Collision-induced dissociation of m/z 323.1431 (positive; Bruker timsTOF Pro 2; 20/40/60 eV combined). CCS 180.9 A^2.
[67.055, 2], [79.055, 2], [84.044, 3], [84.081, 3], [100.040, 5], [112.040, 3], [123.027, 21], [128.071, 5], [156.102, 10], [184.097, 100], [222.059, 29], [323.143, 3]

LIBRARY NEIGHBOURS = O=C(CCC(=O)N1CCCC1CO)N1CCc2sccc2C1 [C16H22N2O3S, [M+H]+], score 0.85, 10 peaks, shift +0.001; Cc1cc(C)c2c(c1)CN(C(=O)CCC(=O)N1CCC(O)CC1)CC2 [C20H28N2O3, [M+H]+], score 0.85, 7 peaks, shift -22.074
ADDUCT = [M+H]+
NEUTRAL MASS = 322.1351
FORMULA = C16H22N2O3S
FRAGMENTS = 222.059 C11H12NO2S+, 184.097 C9H14NO3+, 156.102 C8H14NO2+, 128.071 C6H10NO2+, 123.027 C7H7S+
RDBE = 7
SMILES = O=C(CCC(=O)N1CCC(CO)C1)N1CCc2sccc2C1
NAME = 1-[3-(hydroxymethyl)pyrrolidin-1-yl]-4-{4H,5H,6H,7H-thieno[3,2-c]pyridin-5-yl}butane-1,4-dione
